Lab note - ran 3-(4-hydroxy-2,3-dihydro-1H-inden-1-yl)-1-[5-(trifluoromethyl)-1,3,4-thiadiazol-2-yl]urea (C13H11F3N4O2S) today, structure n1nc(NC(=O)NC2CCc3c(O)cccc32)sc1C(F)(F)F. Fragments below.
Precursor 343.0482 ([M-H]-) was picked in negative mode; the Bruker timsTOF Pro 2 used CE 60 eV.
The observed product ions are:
# TALL
72.9869; 109.0018; 112.9674; 131.0501 [C9H7O-]; 167.9842 [C3HF3N3S-]
# MEDIUM
126.9706; 130.0424; 148.0764 [C9H10NO-]
Collision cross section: 177.2
